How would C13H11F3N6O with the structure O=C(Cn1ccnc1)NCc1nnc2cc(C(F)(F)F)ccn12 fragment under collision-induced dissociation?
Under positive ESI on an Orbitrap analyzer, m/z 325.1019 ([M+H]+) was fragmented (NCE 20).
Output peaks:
mz,intensity
81.0446,4
138.0662,3
188.0431,3
200.0430,41
217.0696,23
229.0696,7
257.0642,10
325.1017,100
